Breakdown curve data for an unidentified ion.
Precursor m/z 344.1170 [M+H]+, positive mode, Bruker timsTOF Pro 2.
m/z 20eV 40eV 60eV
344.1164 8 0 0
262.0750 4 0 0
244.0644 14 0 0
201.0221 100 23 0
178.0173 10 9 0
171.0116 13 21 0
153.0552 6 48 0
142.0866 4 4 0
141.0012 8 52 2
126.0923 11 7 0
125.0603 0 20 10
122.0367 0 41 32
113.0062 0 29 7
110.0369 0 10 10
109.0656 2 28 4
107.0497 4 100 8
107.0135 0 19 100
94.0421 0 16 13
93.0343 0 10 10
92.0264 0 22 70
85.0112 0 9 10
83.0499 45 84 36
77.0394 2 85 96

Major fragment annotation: 244.0644 C10H14NO4S+, 201.0221 C8H9O4S+, 171.0116 C7H7O3S+, 141.0012 C6H5O2S+, 126.0923 C7H12NO+, 125.0603 C7H9O2+, 122.0367 C7H6O2+, 110.0369 C6H6O2+
Chemical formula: C15H21NO6S
What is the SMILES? O1CCN(S(=O)(=O)c2c(OC)cccc2OC)C2(CCOC2)C1
